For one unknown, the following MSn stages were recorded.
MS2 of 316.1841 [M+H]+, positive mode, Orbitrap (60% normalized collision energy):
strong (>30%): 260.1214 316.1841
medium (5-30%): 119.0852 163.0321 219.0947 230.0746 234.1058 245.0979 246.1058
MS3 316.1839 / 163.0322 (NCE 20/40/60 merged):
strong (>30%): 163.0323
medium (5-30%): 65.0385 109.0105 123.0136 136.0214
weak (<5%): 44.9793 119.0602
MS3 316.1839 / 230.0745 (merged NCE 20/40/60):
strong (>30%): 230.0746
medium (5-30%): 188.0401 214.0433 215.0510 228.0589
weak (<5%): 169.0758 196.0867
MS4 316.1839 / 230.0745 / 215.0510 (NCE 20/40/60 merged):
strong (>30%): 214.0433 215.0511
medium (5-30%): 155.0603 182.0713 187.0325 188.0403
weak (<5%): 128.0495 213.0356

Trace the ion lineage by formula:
C18H26N3S+, minus C10H19N gives C8H7N2S+
C18H26N3S+, minus C6H14 gives C12H12N3S+, minus CH3 gives C11H9N3S+
Give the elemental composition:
C18H25N3S
Give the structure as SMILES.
CCC1CCc2c(sc3ncnc(N4CCC(C)CC4)c23)C1
